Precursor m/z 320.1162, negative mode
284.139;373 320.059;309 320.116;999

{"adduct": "[M+Cl]-", "formula": "C16H19N3O2", "precursor_ion": "C16H19ClN3O2-", "fragments": "284.139 C16H18N3O2-", "groups": "urea; benzene ring; pyridine", "smiles": "CCn1cc(NC(=O)NC(C)c2ccccc2)ccc1=O", "instrument": "Orbitrap ID-X", "collision_energy": "NCE 15%"}
